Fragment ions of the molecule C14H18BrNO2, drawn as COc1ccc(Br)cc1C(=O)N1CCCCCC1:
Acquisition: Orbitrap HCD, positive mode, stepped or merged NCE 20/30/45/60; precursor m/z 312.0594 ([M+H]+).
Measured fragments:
pic 78.0461 intensité 0.063 C6H6+
pic 156.9645 intensité 0.023 C6H6Br+
pic 169.9361 intensité 0.081 C6H3BrO+
pic 172.9596 intensité 0.046 C6H6BrO+
pic 212.9545 intensité 1.000 C8H6BrO2+
pic 312.0595 intensité 0.516 C14H19BrNO2+
